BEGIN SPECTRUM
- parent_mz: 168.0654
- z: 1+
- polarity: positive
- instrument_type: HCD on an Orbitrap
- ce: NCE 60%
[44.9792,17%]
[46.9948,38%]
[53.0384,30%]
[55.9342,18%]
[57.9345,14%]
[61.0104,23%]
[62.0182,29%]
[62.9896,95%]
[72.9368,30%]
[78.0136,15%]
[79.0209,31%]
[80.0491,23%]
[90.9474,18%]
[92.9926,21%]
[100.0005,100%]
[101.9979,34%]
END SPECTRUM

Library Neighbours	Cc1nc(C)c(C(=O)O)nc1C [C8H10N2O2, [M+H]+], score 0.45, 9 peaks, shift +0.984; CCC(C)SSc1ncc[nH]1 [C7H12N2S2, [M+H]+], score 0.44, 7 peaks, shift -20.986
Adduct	[M+H]+
Formula	C8H9NO3
